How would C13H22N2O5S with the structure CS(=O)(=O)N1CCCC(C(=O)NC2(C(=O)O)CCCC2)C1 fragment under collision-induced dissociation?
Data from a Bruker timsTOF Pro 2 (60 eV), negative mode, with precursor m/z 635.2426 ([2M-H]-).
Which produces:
mz_values = { 317.117,273.127,239.140,210.113,195.150,192.103,166.124,128.072,120.012,93.997 };
intensity_values = { 100,5,18,7,5,3,20,18,2,9 };
ion = ["C13H21N2O5S-","C12H21N2O3S-","C12H19N2O3-","C11H16NO3-","C11H19N2O-","C11H14NO2-","C10H16NO-","C6H10NO2-","C3H6NO2S-","CH4NO2S-"]
CCS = 243.8
